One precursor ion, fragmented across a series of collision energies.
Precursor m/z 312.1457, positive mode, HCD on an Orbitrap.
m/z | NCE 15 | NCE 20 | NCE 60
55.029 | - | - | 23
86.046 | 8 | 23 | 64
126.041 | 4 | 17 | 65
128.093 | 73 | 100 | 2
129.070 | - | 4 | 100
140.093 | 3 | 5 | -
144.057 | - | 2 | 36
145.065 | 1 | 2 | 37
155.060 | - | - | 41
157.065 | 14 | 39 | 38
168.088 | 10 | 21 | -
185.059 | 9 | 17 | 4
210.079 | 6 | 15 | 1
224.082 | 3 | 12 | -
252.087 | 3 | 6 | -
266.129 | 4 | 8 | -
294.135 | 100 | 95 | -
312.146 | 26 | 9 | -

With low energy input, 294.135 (C16H16N5O+) is the prominent product ion; with high energy input, 129.070 (C10H9+) is.
1. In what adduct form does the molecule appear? [M+H]+
2. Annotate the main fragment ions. 294.135 C16H16N5O+, 185.059 C12H9O2+, 168.088 C6H10N5O+, 157.065 C11H9O+, 145.065 C10H9O+, 144.057 C10H8O+, 129.070 C10H9+, 128.093 C4H10N5+
3. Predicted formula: C16H17N5O2
4. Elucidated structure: CCCn1nnc(NC(=O)COc2ccc3ccccc3c2)n1
5. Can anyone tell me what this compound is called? 2-(2-naphthyloxy)-N-(2-propyl-2H-tetraazol-5-yl)acetamide
